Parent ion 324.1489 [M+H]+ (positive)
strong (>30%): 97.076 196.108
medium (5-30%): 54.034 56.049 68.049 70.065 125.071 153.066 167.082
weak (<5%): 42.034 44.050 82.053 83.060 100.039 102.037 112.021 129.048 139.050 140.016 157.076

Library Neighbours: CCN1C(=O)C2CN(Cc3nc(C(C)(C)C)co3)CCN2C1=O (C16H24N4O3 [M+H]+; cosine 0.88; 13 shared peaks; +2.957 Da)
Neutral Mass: 323.1416
Formula: C14H21N5O2S
Precursor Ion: C14H22N5O2S+
Fragments: 196.108 C9H14N3O2+; 153.066 C7H9N2O2+; 97.076 C5H9N2+; 68.049 C4H6N+; 56.049 C3H6N+
Groups: imide; tertiary amine; urea; piperazine
Smiles: CCN1C(=O)C2CN(Cc3nc(C(C)C)ns3)CCN2C1=O
Instrument: Orbitrap ID-X
Collision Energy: NCE 60%
